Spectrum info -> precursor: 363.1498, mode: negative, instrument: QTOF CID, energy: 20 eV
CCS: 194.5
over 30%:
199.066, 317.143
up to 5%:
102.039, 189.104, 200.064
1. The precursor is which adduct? [M+HCOO]-
2. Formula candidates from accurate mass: C16H22N4OS (+0.5 ppm), C11H25F2N2O4P (-1.3 ppm), C15H24ClFN2O2 (+1.8 ppm); 33 CHNOPSFCl formulas within 10 ppm
3. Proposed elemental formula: C16H22N4OS
4. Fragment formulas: 317.143 C16H21N4OS-; 199.066 C7H11N4OS-; 189.104 C11H13N2O-
5. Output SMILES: Cc1ccccc1CCNC(=O)NCc1nnc(C(C)C)s1
6. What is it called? 1-[2-(2-methylphenyl)ethyl]-3-{[5-(propan-2-yl)-1,3,4-thiadiazol-2-yl]methyl}urea
